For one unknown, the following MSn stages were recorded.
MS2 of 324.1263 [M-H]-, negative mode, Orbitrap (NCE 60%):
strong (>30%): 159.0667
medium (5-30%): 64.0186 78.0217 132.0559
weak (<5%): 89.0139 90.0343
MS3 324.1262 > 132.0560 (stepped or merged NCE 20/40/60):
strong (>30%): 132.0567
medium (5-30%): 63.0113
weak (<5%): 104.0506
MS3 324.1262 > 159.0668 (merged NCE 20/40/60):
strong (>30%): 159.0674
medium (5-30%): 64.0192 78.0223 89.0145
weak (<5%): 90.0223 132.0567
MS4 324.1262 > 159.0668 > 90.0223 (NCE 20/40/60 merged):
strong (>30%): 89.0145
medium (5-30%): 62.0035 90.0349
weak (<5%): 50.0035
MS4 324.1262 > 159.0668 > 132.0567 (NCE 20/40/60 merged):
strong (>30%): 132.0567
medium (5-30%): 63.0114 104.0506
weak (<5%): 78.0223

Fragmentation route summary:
C17H15FN5O- -(C9H8FNO)-> C8H7N4- -(CHN)-> C7H6N3-
{"formula": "C17H16FN5O", "smiles": "O=C(NCCc1ccc(F)cc1)c1ccc2nnc(C3CC3)n2n1"}
